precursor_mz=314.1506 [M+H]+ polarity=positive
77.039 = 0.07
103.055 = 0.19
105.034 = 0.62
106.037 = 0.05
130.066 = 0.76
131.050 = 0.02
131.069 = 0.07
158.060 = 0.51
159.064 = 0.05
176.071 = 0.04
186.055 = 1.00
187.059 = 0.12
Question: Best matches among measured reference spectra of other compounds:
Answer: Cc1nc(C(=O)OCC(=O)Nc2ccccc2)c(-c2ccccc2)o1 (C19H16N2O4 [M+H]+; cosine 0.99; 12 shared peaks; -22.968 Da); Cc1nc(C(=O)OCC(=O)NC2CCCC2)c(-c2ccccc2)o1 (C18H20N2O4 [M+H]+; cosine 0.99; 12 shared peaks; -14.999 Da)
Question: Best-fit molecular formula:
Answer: C17H19N3O3
Question: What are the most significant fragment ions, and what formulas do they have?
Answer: 186.055 C11H8NO2+; 176.071 C10H10NO2+; 158.060 C10H8NO+; 130.066 C9H8N+; 77.039 C6H5+
Question: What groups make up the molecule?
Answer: amide; benzene ring; pyrrolidine
Question: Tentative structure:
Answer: Cc1nc(C(=O)N2CC(C)C(C(N)=O)C2)c(-c2ccccc2)o1
Question: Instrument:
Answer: Bruker timsTOF Pro 2
Question: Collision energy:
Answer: 40 eV
Question: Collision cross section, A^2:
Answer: 174.1
